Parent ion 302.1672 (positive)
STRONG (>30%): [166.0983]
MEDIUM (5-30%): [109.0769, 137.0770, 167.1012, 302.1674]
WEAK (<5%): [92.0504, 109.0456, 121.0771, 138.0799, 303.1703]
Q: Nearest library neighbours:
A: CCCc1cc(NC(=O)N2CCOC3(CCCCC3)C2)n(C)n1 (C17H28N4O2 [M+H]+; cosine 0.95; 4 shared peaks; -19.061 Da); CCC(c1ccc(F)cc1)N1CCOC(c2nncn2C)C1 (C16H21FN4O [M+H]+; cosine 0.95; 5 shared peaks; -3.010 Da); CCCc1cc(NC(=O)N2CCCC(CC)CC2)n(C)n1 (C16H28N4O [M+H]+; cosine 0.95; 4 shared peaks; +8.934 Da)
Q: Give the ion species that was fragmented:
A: [M+H]+
Q: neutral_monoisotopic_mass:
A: 301.1590
Q: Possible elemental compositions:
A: C14H21F2N3O2 (-0.9 ppm), C17H20FN3O (+2.9 ppm), C9H19N9O3 (-3.9 ppm), C20H19N3 (+6.7 ppm); 20 CHNOPSFCl formulas within 10 ppm
Q: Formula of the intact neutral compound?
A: C17H20FN3O
Q: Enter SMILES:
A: CC(C)(NCC(=O)NCc1cccnc1)c1cccc(F)c1
Q: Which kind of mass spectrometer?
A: Bruker timsTOF Pro 2
Q: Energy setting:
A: 20 eV
Q: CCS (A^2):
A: 170.0
